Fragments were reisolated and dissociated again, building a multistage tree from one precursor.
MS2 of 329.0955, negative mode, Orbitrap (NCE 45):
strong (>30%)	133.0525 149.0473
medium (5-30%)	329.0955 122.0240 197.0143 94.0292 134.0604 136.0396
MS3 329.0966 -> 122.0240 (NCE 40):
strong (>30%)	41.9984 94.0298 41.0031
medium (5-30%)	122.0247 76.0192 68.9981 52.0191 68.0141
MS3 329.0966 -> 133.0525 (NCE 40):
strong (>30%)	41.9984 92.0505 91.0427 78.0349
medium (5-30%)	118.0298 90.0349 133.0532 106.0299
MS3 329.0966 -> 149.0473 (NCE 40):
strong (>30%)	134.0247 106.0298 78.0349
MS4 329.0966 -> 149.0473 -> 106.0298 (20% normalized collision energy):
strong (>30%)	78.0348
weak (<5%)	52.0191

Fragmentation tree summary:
C17H17N2O3S- -(C9H10NO2S)-> C8H7NO-
ADDUCT	[M-H]-
FORMULA	C17H18N2O3S
SMILES	CC(=O)Nc1ccc(S(=O)(=O)N2CCc3ccccc3C2)cc1
